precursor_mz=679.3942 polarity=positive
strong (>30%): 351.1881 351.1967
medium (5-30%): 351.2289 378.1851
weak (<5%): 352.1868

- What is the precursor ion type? [2M+Na]+
- Neutral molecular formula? C17H24N6O
- Interpreted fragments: 351.1881 C17H24N6NaO+
- Instrument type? Bruker timsTOF Pro 2
- CE: 20 eV
